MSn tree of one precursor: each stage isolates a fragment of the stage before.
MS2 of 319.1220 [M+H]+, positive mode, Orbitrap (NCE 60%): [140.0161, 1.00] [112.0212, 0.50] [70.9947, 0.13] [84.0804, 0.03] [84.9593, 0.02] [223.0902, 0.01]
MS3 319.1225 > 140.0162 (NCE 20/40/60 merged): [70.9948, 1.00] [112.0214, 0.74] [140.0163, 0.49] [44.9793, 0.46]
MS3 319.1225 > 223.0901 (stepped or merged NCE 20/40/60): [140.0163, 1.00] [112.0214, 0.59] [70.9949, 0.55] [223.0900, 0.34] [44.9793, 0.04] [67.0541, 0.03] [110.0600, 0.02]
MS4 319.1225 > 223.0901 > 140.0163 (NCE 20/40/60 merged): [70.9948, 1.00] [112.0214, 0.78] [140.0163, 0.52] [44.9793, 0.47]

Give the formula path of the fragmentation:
C15H19N4O2S+ -(C9H13N3O)-> C6H6NOS+
C15H19N4O2S+ -(C4H4N2O)-> C11H15N2OS+ -(C5H9N)-> C6H6NOS+
formula	C15H18N4O2S
smiles	c1(C(=O)N2CCCC(Oc3cccnn3)C2)sc(C)nc1C
